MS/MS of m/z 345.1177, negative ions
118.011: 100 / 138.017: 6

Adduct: [M-H]-
Formula: C17H16F2N4O2
Precursor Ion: C17H15F2N4O2-
Rdbe: 11
Smiles: N#Cc1cc(F)c(C(=O)NCC2CCCOC2c2ccn[nH]2)c(F)c1
Name: 4-cyano-2,6-difluoro-N-{[(2R,3S)-2-(1H-pyrazol-5-yl)oxan-3-yl]methyl}benzamide
Instrument: Bruker timsTOF Pro 2
Collision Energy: 60 eV
Ccs: 178.1
